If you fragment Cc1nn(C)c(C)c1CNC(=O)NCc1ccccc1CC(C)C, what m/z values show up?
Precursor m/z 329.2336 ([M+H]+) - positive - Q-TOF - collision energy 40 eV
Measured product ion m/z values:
strong (>30%): 123.0921 [C7H11N2+]
medium (5-30%): 111.0921 [C6H11N2+] 166.0981 [C8H12N3O+]
weak (<5%): 105.0698 [C8H9+] 109.0759 [C6H9N2+]
CCS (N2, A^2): 183.5
